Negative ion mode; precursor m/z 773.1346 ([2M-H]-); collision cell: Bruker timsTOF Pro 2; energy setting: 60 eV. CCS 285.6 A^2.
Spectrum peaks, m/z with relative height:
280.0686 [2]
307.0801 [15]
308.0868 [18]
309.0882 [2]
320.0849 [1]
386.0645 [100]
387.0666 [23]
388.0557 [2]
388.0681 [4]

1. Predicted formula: C18H17N3O3S2
2. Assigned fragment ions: 308.0868 C17H14N3OS-
3. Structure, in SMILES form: CS(=O)(=O)Nc1cccc(C(=O)Nc2ccc3nc(C4CC4)sc3c2)c1
4. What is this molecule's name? N-(2-cyclopropyl-1,3-benzothiazol-6-yl)-3-methanesulfonamidobenzamide
